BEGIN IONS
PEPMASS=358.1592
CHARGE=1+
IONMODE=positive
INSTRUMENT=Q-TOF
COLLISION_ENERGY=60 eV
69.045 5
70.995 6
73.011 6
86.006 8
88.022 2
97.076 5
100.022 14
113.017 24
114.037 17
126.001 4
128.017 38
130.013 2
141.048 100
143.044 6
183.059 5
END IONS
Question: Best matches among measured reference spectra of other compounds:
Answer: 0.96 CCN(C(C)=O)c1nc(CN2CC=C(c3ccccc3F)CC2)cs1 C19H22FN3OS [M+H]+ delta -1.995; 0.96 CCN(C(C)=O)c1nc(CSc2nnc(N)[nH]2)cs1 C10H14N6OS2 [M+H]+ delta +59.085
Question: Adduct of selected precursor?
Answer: [M+H]+
Question: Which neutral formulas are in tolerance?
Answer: C10H25FN7O2PS (+2.0 ppm), C19H23N3O2S (+2.3 ppm), C11H21F6N3O3 (+9.0 ppm); 66 CHNOPSFCl formulas within 10 ppm
Question: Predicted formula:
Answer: C19H23N3O2S
Question: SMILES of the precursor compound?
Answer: CCN(C(C)=O)c1nc(CN2CC=C(c3ccc(O)cc3)CC2)cs1
